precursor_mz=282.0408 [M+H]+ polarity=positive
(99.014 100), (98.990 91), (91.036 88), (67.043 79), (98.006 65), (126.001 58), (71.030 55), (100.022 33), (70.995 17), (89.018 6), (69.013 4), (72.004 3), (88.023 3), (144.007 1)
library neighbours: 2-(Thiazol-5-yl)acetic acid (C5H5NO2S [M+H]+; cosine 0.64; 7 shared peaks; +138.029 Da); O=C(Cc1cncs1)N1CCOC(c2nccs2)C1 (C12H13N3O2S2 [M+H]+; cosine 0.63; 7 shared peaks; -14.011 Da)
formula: C10H10F3NO3S
fragments: 99.014 C4H5NS+; 98.990 C4H3OS+; 98.006 C4H4NS+; 91.036 C4H5F2+; 67.043 C4H5N+
smiles: CC(CC(=O)Nc1cc(C(=O)O)cs1)C(F)(F)F
instrument: Bruker timsTOF Pro 2
collision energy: 60 eV
ccs: 157.8
